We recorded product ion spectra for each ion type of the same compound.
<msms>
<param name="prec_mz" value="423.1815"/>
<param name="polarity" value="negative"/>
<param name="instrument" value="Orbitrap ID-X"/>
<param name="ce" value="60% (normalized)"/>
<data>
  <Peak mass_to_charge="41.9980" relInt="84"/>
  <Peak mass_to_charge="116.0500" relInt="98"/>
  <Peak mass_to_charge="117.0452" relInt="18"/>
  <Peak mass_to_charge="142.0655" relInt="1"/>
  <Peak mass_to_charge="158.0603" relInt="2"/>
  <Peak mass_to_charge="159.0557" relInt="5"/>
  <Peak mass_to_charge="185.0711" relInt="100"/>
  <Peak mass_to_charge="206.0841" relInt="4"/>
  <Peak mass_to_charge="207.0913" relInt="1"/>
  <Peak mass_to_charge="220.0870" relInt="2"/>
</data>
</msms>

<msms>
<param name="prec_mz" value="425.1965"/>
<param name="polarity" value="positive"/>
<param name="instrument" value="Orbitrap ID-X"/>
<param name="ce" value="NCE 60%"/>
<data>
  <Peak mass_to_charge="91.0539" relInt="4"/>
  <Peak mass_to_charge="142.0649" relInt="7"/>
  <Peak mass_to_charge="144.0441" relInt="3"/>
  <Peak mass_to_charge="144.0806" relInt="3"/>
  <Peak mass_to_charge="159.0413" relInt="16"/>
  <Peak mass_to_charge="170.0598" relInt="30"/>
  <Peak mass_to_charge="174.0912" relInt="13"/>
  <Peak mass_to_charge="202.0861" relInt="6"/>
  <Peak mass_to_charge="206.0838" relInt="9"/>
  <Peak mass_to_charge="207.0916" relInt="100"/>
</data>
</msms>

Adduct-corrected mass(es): 424.1888 from 423.1815 as [M-H]-; 424.1892 from 425.1965 as [M+H]+.
{"formula": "C26H24N4O2", "fragments": "from the [M-H]- precursor, 185.0711 C11H9N2O-, 159.0557 C9H7N2O-, 117.0452 C7H5N2-, 116.0500 C8H6N-, 41.9980 CNO-", "smiles": "COCCn1c(C(=O)NC(c2ccccc2)c2nc3ccccc3[nH]2)cc2ccccc21"}
